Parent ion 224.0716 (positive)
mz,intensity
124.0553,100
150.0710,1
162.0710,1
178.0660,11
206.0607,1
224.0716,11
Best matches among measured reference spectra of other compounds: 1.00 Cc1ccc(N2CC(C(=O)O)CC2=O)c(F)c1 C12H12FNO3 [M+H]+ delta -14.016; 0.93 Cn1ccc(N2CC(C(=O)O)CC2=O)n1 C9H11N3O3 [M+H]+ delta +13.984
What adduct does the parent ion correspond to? [M+H]+
What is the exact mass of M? 223.0645
Chemical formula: C11H10FNO3
List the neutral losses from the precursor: CH2O2 (formic acid (or H2O + CO)) to 178.0660
Q: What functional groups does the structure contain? carboxylic acid, lactam, benzene ring, aryl fluoride
2D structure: O=C(O)C1CC(=O)N(c2ccc(F)cc2)C1
MS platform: Orbitrap ID-X
Which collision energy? NCE 30%
